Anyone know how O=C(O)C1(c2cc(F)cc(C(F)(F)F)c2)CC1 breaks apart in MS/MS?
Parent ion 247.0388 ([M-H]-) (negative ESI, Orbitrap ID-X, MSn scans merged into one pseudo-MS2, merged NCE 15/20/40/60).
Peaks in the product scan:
Strong, >30%: 205.0276 [C9H5F4O-] 203.0482 [C10H7F4-] 143.0111 [C7H2F3-]
Medium, 5-30%: 187.0171 [C9H3F4-] 167.0110 [C9H2F3-] 163.0173 [C7H3F4-] 157.0267 [C8H4F3-] 143.0299 [C10H4F-] 123.0238 116.9956 92.9956 73.0082 [C6H-]
